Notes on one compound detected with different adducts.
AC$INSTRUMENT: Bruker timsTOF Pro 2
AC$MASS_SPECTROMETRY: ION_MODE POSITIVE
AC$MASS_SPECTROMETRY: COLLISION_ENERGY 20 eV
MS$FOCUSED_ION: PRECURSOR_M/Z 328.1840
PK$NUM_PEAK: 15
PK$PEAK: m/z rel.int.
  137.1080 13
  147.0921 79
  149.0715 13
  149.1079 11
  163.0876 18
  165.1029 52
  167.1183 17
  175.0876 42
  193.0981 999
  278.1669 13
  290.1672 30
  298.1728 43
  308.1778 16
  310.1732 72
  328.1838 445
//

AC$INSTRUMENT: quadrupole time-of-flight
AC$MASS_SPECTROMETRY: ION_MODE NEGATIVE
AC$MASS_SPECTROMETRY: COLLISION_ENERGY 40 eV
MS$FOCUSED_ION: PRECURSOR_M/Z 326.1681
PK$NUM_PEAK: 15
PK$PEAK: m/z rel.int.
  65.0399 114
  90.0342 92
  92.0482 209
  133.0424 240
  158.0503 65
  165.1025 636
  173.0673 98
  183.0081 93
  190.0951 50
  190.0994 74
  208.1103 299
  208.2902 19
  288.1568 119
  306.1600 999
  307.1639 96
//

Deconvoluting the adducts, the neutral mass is 327.1767 from 328.1840 as [M+H]+, 327.1754 from 326.1681 as [M-H]-.
Determine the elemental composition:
C16H23F2N3O2
What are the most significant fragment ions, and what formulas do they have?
from the [M-H]- precursor, 306.1600 C16H21FN3O2-; 208.1103 C10H14N3O2-; 165.1025 C9H13N2O-; 90.0342 C6H4N-; 65.0399 C5H5-
Which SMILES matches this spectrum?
Cn1cc(C(=O)NCC2CCC(F)(F)C2)c(C2CCOCC2)n1
